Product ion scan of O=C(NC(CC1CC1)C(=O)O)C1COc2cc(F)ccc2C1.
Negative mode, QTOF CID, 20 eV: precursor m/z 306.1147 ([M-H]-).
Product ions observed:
{"mz_values": [306.115, 262.125, 244.114, 232.114, 179.052, 176.052, 154.051, 151.056, 128.072], "intensity_values": [85, 38, 2, 2, 24, 3, 7, 14, 100]}
Ion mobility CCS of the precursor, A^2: 176.9
